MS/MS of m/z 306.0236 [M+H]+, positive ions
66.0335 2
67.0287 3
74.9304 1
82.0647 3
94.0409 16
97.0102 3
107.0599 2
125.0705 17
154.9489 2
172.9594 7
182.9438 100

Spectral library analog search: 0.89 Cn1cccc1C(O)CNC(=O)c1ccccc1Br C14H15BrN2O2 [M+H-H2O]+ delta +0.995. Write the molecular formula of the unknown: C13H12BrN3O. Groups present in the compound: amide, benzene ring, pyrimidine, aryl bromide. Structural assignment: Cc1cc(C)nc(NC(=O)c2ccccc2Br)n1. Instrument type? Orbitrap ID-X. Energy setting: 60% (normalized).
